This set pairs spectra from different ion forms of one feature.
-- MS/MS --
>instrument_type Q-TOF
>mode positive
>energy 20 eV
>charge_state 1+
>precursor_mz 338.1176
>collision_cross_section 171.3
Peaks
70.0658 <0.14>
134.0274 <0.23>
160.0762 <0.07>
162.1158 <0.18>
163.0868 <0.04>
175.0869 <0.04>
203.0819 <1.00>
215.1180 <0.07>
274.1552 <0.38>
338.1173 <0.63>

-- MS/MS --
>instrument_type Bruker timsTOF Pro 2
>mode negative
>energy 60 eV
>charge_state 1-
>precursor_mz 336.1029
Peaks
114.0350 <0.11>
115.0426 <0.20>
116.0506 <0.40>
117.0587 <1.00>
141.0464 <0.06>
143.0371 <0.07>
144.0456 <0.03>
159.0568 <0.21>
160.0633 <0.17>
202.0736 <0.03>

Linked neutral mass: 337.1103 from 338.1176 as [M+H]+; 337.1102 from 336.1029 as [M-H]-
Question: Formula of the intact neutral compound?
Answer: C15H19N3O4S
Question: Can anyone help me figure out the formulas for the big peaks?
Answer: from the [M-H]- precursor, 159.0568 C9H7N2O-, 141.0464 C9H5N2-, 117.0587 C8H7N-, 116.0506 C8H6N-, 115.0426 C8H5N-
Question: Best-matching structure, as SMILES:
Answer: C1CCCN1S(=O)(=O)Nc1ccc(C2CC(=O)NC(=O)C2)cc1
Question: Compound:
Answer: N-[4-(2,6-dioxopiperidin-4-yl)phenyl]pyrrolidine-1-sulfonamide
